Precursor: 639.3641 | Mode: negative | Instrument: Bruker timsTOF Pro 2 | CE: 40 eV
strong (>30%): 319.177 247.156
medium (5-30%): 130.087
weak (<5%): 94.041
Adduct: [2M-H]-
Formula: C16H24N4O3
Fragments: 319.177 C16H23N4O3-, 247.156 C13H19N4O-, 130.087 C6H12NO2-, 94.041 C4H4N3-
Smiles: CC(C)N(CCC(=O)O)C(=O)C1CCN(c2cnccn2)CC1
